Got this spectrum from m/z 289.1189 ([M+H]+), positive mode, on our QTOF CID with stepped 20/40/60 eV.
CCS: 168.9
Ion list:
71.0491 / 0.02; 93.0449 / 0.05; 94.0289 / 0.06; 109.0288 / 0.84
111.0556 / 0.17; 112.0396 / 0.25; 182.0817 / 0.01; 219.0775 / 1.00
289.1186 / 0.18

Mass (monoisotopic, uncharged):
288.1110
Determine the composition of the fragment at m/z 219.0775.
C11H11N2O3+
Name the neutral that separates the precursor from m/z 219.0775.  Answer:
C4H6O
From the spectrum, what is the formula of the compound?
C15H16N2O4
Write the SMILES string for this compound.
Cc1occc1C(=O)Nc1ccnc(OC2CCOC2)c1
